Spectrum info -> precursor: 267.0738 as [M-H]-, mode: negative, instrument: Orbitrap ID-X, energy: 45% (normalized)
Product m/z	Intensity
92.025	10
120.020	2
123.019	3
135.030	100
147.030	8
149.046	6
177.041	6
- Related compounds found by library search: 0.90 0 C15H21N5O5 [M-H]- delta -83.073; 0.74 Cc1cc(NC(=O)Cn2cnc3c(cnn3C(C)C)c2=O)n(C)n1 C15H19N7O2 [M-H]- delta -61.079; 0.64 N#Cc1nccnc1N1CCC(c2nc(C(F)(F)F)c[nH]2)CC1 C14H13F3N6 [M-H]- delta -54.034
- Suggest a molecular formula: C10H12N4O5
- Proposed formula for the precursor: C10H11N4O5-
- What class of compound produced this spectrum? Nucleosides, nucleotides, and analogues > Pyrazolo3,4-dpyrimidine glycosides
- What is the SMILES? OCC1OC(n2ncc3c(O)ncnc32)C(O)C1O
